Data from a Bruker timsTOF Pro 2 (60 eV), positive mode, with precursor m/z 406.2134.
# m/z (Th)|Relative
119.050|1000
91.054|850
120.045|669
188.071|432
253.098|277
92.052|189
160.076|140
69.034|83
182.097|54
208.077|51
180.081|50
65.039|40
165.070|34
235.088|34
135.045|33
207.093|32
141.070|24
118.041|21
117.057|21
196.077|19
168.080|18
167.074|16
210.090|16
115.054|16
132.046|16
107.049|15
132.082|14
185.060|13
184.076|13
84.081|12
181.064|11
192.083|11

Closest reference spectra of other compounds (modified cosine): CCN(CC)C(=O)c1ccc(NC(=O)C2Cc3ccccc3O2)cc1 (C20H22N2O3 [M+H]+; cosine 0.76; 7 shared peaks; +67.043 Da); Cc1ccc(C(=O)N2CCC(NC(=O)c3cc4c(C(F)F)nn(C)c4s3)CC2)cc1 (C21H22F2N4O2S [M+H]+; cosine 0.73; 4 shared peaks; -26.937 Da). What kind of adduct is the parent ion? [M+H]+. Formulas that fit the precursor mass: C24H27N3O3 (+2.2 ppm), C14H28FN9O2S (-2.3 ppm), C19H28ClN7O (+4.3 ppm), C24H27F4N (-4.5 ppm), C14H31N9OS2 (-7.8 ppm); 82 CHNOPSFCl formulas within 10 ppm. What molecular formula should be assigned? C24H27N3O3. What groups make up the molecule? amide, benzene ring, piperidine. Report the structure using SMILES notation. O=C(NCc1cccc(C(=O)N2CCCCC2)c1)c1cccc(NC(=O)C2CC2)c1.
